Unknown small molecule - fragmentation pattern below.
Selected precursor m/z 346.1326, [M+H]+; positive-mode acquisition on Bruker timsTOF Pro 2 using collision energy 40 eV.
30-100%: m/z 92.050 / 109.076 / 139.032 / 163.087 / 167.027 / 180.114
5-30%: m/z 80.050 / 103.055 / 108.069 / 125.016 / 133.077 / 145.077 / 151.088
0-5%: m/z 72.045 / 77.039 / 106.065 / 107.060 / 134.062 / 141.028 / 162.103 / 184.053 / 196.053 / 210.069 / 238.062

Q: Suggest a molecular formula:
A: C18H20ClN3O2
Q: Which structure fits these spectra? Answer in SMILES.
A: C(Cc1cccc(Cl)c1)C(=O)NCCC(=O)NCc1ccncc1
Q: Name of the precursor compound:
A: 3-[3-(3-chlorophenyl)propanamido]-N-[(pyridin-4-yl)methyl]propanamide
